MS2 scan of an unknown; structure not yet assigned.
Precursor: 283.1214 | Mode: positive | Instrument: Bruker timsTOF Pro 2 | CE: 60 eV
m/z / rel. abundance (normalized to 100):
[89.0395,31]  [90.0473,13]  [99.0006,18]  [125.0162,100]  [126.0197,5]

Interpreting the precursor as [M+H]+ gives M = 283.1214 - 1.0073, i.e. 282.1141 Da.
Mass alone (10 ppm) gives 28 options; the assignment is C14H19ClN2O2, error +2.2 ppm, RDBE 6.
Fragment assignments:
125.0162 C7H6Cl+, loss of C7H14N2O2; chlorobenzyl
90.0473 C7H6+, loss of C7H14ClN2O2
89.0395 C7H5+, loss of C7H15ClN2O2
Result: 2-[(2-chlorophenyl)methoxy]-1-(2-methylpiperazin-1-yl)ethan-1-one | C14H19ClN2O2 | CC1CNCCN1C(=O)COCc1ccccc1Cl
